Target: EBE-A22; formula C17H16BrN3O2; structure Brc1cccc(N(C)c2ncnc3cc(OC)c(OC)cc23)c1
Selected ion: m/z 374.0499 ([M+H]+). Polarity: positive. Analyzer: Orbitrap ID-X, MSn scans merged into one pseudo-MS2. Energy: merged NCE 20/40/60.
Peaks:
{162.0423, 5} {175.0503, 5}(C9H7N2O2+) {204.0765, 4}(C10H10N3O2+) {207.0794, 4} {250.0977, 5}(C15H12N3O+) {263.0692, 7} {264.0769, 4} {278.0928, 10}(C16H12N3O2+) {279.1005, 4}(C16H13N3O2+) {312.0135, 5}(C15H11BrN3+) {328.0083, 5}(C15H11BrN3O+) {330.0239, 15}(C15H13BrN3O+) {341.9872, 8} {344.0030, 5}(C15H11BrN3O2+) {358.0188, 41}(C16H13BrN3O2+) {374.0502, 100}(C17H17BrN3O2+).
